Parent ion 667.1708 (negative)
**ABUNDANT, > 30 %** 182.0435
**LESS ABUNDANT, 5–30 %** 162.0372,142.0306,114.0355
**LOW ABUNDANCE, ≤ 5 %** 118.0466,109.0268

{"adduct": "[2M-H]-", "formula": "C12H13F3N4O4", "fragments": "182.0435 C6H7F3NO2-; 162.0372 C6H6F2NO2-; 142.0306 C6H5FNO2-; 118.0466 C5H6F2N-", "rdbe": "7", "smiles": "COc1nccc(NC(=O)N2CC(C(=O)O)C(C(F)(F)F)C2)n1", "instrument": "Bruker timsTOF Pro 2", "collision_energy": "60 eV", "ccs": "233.9"}
